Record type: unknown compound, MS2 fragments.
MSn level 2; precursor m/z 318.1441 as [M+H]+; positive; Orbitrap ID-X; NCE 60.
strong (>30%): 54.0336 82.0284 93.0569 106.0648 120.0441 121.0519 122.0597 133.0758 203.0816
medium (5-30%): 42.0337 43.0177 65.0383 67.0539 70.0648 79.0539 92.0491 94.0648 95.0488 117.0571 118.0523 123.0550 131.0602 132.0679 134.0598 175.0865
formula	C16H19N3O4
smiles	Cc1cc(-n2c(C)cc(C(=O)N3CCCC3C(=O)O)c2C)no1
